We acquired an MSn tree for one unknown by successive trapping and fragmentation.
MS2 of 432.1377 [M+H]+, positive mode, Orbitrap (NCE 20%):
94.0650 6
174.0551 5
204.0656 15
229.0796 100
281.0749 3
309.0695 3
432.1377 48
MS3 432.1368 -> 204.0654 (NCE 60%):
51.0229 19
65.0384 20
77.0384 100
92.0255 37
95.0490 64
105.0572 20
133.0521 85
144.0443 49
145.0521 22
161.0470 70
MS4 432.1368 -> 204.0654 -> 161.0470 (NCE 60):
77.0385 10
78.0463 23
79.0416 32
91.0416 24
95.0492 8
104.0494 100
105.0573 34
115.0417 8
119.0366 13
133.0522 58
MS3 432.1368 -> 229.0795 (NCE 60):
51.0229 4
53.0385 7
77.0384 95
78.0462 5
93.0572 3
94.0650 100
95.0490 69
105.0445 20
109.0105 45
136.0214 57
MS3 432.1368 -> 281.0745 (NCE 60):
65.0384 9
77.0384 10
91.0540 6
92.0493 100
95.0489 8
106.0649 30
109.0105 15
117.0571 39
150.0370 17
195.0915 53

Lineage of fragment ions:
C24H22N3O3S+ -(C13H12N2S)-> C11H10NO3+ -(C2H3O)-> C9H7NO2+
C24H22N3O3S+ -(C11H9NO3)-> C13H13N2S+
C24H22N3O3S+ -(C8H9NO2)-> C16H13N2OS+
Formula: C24H21N3O3S. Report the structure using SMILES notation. COc1ccccc1NC(=O)CC1SC(=Nc2ccccc2)N(c2ccccc2)C1=O.
